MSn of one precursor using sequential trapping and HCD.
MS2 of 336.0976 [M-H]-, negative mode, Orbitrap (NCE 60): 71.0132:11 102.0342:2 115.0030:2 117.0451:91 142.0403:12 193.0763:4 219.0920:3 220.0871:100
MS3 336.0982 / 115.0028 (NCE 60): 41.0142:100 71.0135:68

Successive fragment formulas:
C18H14N3O4-, minus C14H11N3 gives C4H3O4-
Formula	C18H15N3O4
Smiles	O=C(O)CC(Nc1nc(-c2ccccc2)nc2ccccc12)C(=O)O
